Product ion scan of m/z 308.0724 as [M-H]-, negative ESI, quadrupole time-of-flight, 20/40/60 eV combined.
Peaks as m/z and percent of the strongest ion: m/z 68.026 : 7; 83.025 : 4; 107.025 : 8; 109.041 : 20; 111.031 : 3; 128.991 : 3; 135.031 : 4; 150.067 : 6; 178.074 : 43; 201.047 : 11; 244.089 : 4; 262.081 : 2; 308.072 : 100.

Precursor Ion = C13H12ClFN5O-
Fragments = 178.074 C7H8N5O-; 150.067 C7H8N3O-; 109.041 C5H5N2O-; 83.025 C3H3N2O-; 68.026 C2H2N3-
Formula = C13H13ClFN5O
Smiles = O=C(NC1CNCC1n1ccnn1)c1ccc(F)cc1Cl
